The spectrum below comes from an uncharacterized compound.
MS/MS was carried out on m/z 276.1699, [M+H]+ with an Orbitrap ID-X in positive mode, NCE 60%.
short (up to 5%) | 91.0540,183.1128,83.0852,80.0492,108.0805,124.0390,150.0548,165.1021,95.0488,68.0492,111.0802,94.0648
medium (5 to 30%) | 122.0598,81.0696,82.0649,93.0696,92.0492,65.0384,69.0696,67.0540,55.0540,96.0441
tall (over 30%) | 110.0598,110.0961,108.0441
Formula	C15H21N3O2
Smiles	O=C(COCc1ccccn1)NC12CCCC1NCC2
